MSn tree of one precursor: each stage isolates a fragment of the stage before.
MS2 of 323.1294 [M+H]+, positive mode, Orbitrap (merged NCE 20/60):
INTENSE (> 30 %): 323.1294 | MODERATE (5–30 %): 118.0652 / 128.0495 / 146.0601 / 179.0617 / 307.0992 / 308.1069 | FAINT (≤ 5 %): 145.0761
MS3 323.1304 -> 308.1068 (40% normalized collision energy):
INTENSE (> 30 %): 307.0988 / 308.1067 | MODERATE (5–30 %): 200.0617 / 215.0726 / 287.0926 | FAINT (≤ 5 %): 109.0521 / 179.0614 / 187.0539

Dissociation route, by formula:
C18H16FN4O+ -(CH3)-> C17H13FN4O+
Formula: C18H15FN4O
Smiles: Oc1ccc(Nc2nc(N3CCc4ccccc43)ncc2F)cc1
